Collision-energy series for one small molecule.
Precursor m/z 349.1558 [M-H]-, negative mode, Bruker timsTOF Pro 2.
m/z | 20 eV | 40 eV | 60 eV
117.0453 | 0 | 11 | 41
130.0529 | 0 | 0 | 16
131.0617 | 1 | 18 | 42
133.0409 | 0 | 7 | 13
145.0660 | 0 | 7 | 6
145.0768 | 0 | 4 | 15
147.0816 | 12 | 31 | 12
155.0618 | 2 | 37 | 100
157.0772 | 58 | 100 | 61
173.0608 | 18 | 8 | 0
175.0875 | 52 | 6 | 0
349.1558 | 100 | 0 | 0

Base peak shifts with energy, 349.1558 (C21H21N2O3-) first, then 155.0618 (C10H7N2-) at the top of the ramp.
Based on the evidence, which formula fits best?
C21H22N2O3
Structure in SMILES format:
O=C(CC1CCOc2ccccc21)Nc1ccccc1N1CCCC1=O
